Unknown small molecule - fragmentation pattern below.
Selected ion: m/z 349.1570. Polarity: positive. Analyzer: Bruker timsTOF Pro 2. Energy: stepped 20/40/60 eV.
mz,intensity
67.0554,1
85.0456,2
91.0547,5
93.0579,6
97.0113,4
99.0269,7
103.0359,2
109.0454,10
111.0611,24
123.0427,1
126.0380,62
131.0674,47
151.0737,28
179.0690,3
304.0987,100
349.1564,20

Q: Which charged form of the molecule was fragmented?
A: [M+H]+
Q: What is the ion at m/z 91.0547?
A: C7H7+
Q: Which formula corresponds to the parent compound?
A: C16H23F3N2OS
Q: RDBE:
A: 5
Q: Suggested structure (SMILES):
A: C1C(C(=O)NCC(c2ccsc2)N(C)C)CCCC1C(F)(F)F
